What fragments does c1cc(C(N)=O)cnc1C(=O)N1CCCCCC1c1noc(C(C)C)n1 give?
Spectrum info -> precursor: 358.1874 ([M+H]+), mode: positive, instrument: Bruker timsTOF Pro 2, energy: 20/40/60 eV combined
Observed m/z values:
78.0342 (8, C5H4N+), 121.0403 (42, C6H5N2O+), 139.0507 (3), 149.0353 (13, C7H5N2O2+), 246.1244 (100, C13H16N3O2+), 270.1362 (11, C14H16N5O+), 271.1310 (2), 288.1468 (4, C14H18N5O2+), 358.1880 (24, C18H24N5O3+)
CCS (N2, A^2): 188.0
